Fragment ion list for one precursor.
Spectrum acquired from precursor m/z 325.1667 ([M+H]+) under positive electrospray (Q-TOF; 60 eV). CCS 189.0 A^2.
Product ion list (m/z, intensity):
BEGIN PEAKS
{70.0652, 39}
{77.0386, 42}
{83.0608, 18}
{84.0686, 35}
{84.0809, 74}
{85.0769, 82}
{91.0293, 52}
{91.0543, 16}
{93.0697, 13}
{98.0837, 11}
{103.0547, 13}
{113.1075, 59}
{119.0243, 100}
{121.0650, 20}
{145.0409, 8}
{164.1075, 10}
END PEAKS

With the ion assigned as [M+H]+, the free molecule has mass 325.1667 - 1.0073 = 324.1594.
Even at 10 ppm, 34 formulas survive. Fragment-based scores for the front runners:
C15H21FN4O3 -1.1 ppm, 100%
C18H20N4O2 +2.5 ppm, 100%
C16H25N2O3P -2.6 ppm, 100%
C13H21ClN8 +5.1 ppm, 100%
Coverage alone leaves C18H20N4O2 and C13H21ClN8 tied. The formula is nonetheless C18H20N4O2 (+2.5 ppm, RDBE 11).
Assigned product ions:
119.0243 C6H3N2O+, loss of C12H18N2O
113.1075 C6H13N2+, loss of C12H8N2O2
91.0293 C5H3N2+, loss of C13H18N2O2
85.0769 C4H9N2+, loss of C14H12N2O2
84.0809 C5H10N+, loss of C13H11N3O2
77.0386 C6H5+, loss of C12H16N4O2; phenyl
70.0652 C4H8N+, loss of C14H13N3O2
Suggested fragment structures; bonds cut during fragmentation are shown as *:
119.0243 *C(=O)c1cc(C#N)c[nH]1
113.1075 *CCN1CCN(*)CC1
91.0293 *c1cc(C#N)c[nH]1
85.0769 *N1CCN(*)CC1
Best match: N#Cc1c[nH]c(C(=O)N2CCN(CCOc3ccccc3)CC2)c1 [C18H20N4O2]
